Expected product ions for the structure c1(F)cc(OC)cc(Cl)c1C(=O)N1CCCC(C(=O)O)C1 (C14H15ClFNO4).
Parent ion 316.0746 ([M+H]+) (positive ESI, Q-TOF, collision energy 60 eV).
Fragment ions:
strong (>30%): 186.996 143.978 95.030
medium (5-30%): 171.972 131.006 128.991 115.983 111.000 96.037 81.014 75.023
weak (<5%): 90.975
